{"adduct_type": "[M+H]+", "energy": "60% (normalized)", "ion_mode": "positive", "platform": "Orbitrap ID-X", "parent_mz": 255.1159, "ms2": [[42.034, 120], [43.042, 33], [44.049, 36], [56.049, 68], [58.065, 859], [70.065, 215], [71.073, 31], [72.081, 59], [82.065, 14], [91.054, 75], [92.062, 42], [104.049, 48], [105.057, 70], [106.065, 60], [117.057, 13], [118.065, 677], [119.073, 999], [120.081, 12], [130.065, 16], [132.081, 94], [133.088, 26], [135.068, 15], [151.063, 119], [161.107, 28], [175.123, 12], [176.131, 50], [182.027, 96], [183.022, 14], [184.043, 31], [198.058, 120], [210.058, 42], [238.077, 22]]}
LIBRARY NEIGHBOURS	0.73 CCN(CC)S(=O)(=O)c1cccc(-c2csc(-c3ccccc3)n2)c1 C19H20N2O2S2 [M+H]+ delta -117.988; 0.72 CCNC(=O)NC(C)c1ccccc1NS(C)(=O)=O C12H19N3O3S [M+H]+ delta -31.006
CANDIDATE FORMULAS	C12H18N2O2S (-1.1 ppm), C10H12F2N6 (-2.1 ppm), C7H19ClN6S (+2.3 ppm), C14H19ClO2 (+5.0 ppm); 9 CHNOPSFCl formulas within 5 ppm
FORMULA	C12H18N2O2S
SMILES	CN1CCN(c2ccc(S(C)(=O)=O)cc2)CC1
